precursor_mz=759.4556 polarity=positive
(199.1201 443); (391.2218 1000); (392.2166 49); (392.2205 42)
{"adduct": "[2M+Na]+", "formula": "C20H28N6O", "smiles": "O=C(NCCN1CCc2ccccc2C1)Nc1ncn(C2CCCCC2)n1", "instrument": "Bruker timsTOF Pro 2", "collision_energy": "40 eV", "ccs": "285.8"}
